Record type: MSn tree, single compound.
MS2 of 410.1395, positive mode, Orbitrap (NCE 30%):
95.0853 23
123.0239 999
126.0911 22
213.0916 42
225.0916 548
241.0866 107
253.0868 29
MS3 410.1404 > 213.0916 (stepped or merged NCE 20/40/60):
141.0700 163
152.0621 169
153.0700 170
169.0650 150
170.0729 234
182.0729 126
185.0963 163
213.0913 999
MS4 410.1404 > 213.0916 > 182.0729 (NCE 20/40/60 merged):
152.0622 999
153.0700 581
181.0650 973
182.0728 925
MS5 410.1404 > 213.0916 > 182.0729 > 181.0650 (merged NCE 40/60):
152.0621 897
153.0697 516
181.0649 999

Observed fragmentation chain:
C23H21FNO5+ -(C9H8FNO3)-> C14H13O2+ -(CH3O)-> C13H10O+ -(H)-> C13H9O+
adduct: [M+H]+
formula: C23H20FNO5
class: Benzenoids / Naphthalenes
smiles: Fc1ccc(C(=O)N2CC(COc3ccc4cc(OC)ccc4c3)(C(=O)O)C2)cc1
